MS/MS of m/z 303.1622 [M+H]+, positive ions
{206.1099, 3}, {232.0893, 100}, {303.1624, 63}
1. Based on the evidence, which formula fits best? C16H19FN4O
2. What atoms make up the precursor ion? C16H20FN4O+
3. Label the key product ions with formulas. 232.0893 C12H11FN3O+; 206.1099 C11H13FN3+
4. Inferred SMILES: N(C(=O)NCC(=C)C)c1c(C)nn(-c2ccccc2F)c1C
5. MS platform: Bruker timsTOF Pro 2
6. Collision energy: 20 eV
7. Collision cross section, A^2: 174.4
